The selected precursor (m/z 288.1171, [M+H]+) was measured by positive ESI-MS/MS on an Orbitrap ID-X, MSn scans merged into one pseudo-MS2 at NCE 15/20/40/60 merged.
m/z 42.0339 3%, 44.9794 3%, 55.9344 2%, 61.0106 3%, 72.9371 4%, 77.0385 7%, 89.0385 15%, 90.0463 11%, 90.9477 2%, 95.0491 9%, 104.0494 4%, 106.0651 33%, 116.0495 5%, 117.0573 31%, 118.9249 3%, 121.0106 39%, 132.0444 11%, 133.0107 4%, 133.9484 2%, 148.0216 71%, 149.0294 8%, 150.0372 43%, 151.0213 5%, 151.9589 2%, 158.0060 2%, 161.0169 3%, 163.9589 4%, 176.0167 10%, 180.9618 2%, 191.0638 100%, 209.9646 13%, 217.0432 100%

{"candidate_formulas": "C7H19ClFN7S (+1.1 ppm), C15H17N3OS (+2.1 ppm), C10H12F3N7 (-2.8 ppm), C13H22NO2PS (-3.7 ppm), C20H14FN (-4.2 ppm); 14 CHNOPSFCl formulas within 5 ppm", "formula": "C15H17N3OS", "fragments": "217.0432 C11H9N2OS+, 191.0638 C10H11N2S+, 132.0444 C8H6NO+, 104.0494 C7H6N+, 77.0385 C6H5+", "smiles": "c1sc(C)nc1-c1ccccc1NC(=O)NC1CCC1"}
